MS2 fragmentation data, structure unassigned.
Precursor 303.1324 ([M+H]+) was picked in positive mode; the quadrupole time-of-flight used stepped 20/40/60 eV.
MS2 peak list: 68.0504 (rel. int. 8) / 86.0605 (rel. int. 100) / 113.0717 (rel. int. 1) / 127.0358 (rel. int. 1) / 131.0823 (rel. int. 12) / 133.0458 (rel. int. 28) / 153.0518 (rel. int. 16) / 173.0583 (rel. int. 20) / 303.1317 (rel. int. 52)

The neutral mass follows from [M+H]+ as 303.1324 - 1.0073 = 302.1251 Da.
38 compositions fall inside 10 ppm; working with C14H17F3N2O2 (+3.0 ppm; RDBE 6).
Diagnostic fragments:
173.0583 C9H8F3+, loss of C5H10N2O2
131.0823 C5H11N2O2+, loss of C9H7F3
86.0605 C4H8NO+, loss of C10H10F3NO
68.0504 C4H6N+, loss of C10H12F3NO2
Substructures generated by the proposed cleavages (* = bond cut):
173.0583 *C(C)c1cccc(C(F)(F)F)c1
131.0823 *NC(=O)C1CC(O)CN1
86.0605 *C1CC(O)CN1
68.0504 *C1CNC(*)C1
Our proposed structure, CC(NC(=O)C1CC(O)CN1)c1cccc(C(F)(F)F)c1, matches the formula C14H17F3N2O2.
